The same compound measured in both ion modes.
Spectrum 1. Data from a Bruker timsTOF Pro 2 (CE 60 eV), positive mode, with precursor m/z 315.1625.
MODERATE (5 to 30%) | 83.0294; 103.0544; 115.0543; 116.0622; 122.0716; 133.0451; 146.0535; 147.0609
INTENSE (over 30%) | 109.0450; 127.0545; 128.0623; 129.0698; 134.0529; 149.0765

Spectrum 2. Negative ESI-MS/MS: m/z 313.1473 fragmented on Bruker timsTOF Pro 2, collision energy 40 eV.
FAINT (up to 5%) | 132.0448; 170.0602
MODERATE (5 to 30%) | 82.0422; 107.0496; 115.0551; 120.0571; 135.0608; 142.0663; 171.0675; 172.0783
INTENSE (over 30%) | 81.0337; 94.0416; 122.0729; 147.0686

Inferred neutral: 314.1552 from 315.1625 as [M+H]+; 314.1546 from 313.1473 as [M-H]-
- Deduce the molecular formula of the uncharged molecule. C17H19FN4O
- Which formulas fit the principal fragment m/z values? from the [M-H]- precursor, 172.0783 C11H10NO-; 122.0729 C6H8N3-; 120.0571 C6H6N3-; 94.0416 C4H4N3-; 81.0337 C5H5O-
- What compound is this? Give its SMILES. O=C(NCc1ccc(C2CC2)cc1F)C1CCc2nncn2C1
